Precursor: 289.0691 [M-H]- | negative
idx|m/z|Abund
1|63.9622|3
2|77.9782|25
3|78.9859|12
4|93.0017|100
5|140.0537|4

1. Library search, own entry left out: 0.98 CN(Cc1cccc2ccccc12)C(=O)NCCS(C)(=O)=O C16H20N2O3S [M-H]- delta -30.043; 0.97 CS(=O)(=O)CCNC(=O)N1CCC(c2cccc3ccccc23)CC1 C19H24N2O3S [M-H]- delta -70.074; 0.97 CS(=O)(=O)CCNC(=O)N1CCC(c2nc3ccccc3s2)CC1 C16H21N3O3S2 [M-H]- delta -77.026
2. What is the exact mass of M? 290.0759
3. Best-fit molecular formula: C11H18N2O3S2
4. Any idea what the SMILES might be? Cc1ccsc1CN(C)C(=O)NCCS(C)(=O)=O
5. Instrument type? Bruker timsTOF Pro 2
6. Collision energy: 40 eV
7. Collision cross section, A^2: 165.9
